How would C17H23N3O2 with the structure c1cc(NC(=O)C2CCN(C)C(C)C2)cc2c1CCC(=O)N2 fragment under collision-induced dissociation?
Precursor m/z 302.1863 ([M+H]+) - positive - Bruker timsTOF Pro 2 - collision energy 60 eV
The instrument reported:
tall (>30%) at m/z 79.055,98.061,106.066,107.073,108.081,112.113,117.058,118.066,134.061,146.061,161.072,163.087.
medium (5-30%) at m/z 81.071,84.082,91.055,104.050,122.097,140.107,199.087,213.104.
Collision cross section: 181.6
